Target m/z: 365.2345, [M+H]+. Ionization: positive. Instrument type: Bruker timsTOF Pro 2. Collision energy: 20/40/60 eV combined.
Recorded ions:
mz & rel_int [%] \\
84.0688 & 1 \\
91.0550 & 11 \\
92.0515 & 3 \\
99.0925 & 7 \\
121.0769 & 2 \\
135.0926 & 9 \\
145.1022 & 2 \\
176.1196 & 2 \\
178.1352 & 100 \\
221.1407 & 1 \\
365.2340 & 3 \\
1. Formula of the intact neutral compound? C22H28N4O
2. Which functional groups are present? tertiary amine, urea, benzene ring, pyridine, piperazine
3. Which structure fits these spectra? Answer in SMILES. O=C(NC(c1ccccc1)C1CCC1)N1CCN(Cc2ccccn2)CC1
